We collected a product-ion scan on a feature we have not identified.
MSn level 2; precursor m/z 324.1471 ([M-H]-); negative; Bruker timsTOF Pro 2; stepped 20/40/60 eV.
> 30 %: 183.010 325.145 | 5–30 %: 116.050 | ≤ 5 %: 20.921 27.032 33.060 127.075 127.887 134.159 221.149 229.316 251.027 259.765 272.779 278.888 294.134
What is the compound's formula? C17H19N5O2. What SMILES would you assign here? N#Cc1ccc(CC(=O)N2CCCC(O)(Cn3ccnn3)C2)cc1.
